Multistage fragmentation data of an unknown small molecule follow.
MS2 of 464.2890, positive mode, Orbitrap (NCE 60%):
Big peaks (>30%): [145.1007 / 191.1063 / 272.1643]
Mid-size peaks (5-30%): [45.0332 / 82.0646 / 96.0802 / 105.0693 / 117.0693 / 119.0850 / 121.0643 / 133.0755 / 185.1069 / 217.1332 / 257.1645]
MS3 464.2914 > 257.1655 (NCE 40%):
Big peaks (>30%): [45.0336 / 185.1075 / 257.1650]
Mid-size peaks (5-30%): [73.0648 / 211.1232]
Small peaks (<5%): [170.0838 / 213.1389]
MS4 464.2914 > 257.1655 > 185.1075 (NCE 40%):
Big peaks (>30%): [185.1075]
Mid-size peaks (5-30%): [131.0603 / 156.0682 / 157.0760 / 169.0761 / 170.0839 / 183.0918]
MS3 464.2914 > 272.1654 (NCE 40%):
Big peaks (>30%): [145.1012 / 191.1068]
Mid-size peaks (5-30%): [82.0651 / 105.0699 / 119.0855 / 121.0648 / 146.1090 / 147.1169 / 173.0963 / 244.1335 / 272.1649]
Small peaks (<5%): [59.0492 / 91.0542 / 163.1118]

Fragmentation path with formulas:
C28H38N3O3+ -(C12H17NO2)-> C16H21N2O+ -(C4H8O)-> C12H13N2+
C28H38N3O3+ -(C11H16N2O)-> C17H22NO2+
Q: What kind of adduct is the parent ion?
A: [M+H]+
Q: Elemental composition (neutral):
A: C28H37N3O3
Q: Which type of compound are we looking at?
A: Organoheterocyclic compounds / Benzimidazoles
Q: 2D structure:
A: CCOCCn1c(C2CCN(CCc3ccc(C(C)(C)C(=O)O)cc3)CC2)nc2ccccc21
Q: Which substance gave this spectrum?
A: Bilastine
